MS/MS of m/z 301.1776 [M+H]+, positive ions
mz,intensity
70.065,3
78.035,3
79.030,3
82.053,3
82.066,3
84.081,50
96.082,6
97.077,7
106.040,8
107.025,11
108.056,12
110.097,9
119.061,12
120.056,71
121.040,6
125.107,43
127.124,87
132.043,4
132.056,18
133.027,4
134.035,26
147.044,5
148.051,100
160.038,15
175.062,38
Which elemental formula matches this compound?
C15H20N6O
Rings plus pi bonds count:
9
Give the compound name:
1'-methyl-4-{octahydropyrrolo[1,2-a]pyrazine-2-carbonyl}-1H,1'H-3,4'-bipyrazole
Propose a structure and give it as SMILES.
Cn1cc(-c2n[nH]cc2C(=O)N2CCN3CCCC3C2)cn1
Which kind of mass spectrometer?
Bruker timsTOF Pro 2
Which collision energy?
60 eV
Collision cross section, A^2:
165.5
